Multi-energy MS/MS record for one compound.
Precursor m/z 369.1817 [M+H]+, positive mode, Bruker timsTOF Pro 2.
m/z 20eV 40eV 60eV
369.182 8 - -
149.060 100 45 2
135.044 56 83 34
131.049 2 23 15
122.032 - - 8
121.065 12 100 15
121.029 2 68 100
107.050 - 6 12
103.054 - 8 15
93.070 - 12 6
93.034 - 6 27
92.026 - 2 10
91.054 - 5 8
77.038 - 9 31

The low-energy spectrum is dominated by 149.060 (C9H9O2+), the high-energy spectrum by 121.029 (C7H5O2+).
fragments: 149.060 C9H9O2+; 135.044 C8H7O2+; 131.049 C9H7O+; 121.065 C8H9O+; 121.029 C7H5O2+; 107.050 C7H7O+; 103.054 C8H7+; 93.070 C7H9+
formula: C21H24N2O4
smiles: CCOc1ccccc1C(=O)N1CCN(C(=O)c2ccc(OC)cc2)CC1
